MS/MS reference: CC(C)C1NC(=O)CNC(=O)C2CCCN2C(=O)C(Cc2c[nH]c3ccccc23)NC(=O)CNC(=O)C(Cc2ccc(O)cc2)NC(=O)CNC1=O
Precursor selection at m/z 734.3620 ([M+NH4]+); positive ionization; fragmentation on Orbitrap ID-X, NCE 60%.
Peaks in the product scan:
70.0649 (999, C4H8N+), 72.0805 (234, C4H10N+), 84.0805 (57), 127.0865 (329), 129.1022 (67), 130.0652 (72, C9H8N+), 132.0807 (120, C9H10N+), 136.0758 (397, C8H10NO+), 155.0815 (477), 159.0918 (319, C10H11N2+), 171.0919 (85), 188.1075 (68), 193.0976 (123), 211.1236 (162), 245.1290 (79), 247.1448 (104)
